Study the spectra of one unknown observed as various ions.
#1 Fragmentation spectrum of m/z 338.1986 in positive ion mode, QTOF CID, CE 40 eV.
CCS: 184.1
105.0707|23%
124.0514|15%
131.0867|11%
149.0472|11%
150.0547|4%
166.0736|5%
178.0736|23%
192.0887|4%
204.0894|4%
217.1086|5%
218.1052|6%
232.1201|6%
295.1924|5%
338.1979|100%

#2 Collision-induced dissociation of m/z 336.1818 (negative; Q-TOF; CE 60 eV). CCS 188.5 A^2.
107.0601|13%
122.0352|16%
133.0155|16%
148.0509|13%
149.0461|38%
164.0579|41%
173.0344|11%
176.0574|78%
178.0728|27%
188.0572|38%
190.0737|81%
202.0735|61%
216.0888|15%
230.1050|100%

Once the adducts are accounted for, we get 337.1913 from 338.1986 as [M+H]+, 337.1891 from 336.1818 as [M-H]-.
1. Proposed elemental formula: C19H23N5O
2. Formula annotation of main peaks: from the [M-H]- precursor, 230.1050 C11H12N5O-; 202.0735 C9H8N5O-; 190.0737 C8H8N5O-; 176.0574 C7H6N5O-; 164.0579 C6H6N5O-
3. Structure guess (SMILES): Cc1ccc(CC2CCCN(c3nc4c(cnn4C)c(=O)[nH]3)C2)cc1
